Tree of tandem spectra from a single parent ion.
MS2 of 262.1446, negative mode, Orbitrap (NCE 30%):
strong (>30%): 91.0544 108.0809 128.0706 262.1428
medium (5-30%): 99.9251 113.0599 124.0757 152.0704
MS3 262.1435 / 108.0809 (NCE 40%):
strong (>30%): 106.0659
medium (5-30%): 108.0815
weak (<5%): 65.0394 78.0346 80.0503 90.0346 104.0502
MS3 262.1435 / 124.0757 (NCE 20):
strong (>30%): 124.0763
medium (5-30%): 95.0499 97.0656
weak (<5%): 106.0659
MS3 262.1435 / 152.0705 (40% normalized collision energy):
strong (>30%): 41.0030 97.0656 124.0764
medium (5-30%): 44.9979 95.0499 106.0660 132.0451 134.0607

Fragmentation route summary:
C15H20NO3-, minus C8H10O3 gives C7H10N-
C15H20NO3-, minus C7H10O gives C8H10NO2-
What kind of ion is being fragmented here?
[M-H]-
Candidate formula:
C15H21NO3
Structure, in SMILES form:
O=C(O)C1(NC(CO)Cc2ccccc2)CCCC1
